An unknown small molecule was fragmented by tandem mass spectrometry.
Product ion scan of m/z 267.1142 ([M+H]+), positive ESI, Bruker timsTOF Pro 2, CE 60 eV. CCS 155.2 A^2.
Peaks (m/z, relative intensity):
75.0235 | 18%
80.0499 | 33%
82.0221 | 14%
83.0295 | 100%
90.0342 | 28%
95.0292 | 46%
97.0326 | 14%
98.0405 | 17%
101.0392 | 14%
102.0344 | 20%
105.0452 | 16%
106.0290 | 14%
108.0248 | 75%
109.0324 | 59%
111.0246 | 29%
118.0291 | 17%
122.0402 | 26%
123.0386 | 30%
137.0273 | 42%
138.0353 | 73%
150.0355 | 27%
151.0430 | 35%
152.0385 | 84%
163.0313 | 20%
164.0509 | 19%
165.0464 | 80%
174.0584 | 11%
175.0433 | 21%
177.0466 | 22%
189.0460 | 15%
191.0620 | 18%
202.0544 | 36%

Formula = C13H15FN2O3
Smiles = COCC1CC(O)CN1c1nc2c(F)cccc2o1
